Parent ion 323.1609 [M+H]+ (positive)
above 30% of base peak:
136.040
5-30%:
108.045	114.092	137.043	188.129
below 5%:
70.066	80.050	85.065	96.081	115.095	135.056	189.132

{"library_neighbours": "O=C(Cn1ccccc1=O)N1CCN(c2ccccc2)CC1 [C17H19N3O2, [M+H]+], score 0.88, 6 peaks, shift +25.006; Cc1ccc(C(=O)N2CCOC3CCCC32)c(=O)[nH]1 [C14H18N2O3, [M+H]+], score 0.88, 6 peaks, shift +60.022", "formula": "C16H22N2O5", "smiles": "COC(=O)CCN(CC1CCCO1)C(=O)c1ccc(C)[nH]c1=O", "instrument": "Bruker timsTOF Pro 2", "collision_energy": "40 eV", "ccs": "173.6"}
